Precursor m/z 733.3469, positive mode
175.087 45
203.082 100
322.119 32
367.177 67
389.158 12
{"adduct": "[2M+H]+", "formula": "C20H22N4O3", "fragments": "367.177 C20H23N4O3+; 322.119 C18H16N3O3+; 203.082 C11H11N2O2+; 175.087 C10H11N2O+", "smiles": "CCNC(=O)c1cccc(NC(=O)Cn2c(=O)n(CC)c3ccccc32)c1", "name": "N-ethyl-3-[2-(3-ethyl-2-oxo-2,3-dihydro-1H-1,3-benzodiazol-1-yl)acetamido]benzamide", "instrument": "Bruker timsTOF Pro 2", "collision_energy": "40 eV", "ccs": "266.9"}
